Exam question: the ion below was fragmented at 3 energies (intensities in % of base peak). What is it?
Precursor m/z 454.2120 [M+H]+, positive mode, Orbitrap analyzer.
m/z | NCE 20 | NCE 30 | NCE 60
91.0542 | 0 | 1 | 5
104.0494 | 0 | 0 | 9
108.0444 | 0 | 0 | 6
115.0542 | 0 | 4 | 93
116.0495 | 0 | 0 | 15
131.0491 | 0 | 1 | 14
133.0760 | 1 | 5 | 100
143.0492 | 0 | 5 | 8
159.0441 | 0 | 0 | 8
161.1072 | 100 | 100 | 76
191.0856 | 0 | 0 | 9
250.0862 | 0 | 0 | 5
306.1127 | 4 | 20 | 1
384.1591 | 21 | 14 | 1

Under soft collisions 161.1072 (C10H13N2+) leads; under hard collisions 133.0760 (C8H9N2+) leads.
FRAGMENTS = 384.1591 C25H22NO3+; 306.1127 C19H16NO3+; 161.1072 C10H13N2+; 133.0760 C8H9N2+; 131.0491 C9H7O+; 116.0495 C8H6N+; 115.0542 C9H7+
FORMULA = C28H27N3O3
SMILES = C1(c2ccccc2)C2C(=O)N(c3ccc(OCC)cc3)C(=O)C2(c2ccccc2)N2CCCN12
